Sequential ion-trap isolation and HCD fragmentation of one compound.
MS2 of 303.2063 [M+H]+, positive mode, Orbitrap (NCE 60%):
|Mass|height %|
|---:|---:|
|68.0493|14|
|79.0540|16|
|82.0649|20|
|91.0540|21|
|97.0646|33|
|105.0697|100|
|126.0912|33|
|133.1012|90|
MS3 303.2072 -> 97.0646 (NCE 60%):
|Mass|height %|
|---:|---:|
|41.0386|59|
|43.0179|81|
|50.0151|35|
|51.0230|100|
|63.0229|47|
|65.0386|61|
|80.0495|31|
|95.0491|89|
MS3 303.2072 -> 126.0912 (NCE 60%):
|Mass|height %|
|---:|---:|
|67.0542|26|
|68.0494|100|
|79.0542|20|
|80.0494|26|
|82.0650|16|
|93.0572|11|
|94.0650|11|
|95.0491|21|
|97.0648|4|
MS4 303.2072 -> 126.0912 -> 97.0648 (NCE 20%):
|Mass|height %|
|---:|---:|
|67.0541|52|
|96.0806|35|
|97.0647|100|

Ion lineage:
C18H27N2O2+ -(C12H18N2O)-> C6H9O+
C18H27N2O2+ -(C11H15NO)-> C7H12NO+ -(CH3N)-> C6H9O+
Formula: C18H26N2O2
Smiles: C1NCC2(C(=O)NCc3ccc(C(C)C)cc3)CCOCC12
Name: rac-(3aR,7aR)-N-{[4-(propan-2-yl)phenyl]methyl}-octahydropyrano[3,4-c]pyrrole-7a-carboxamide
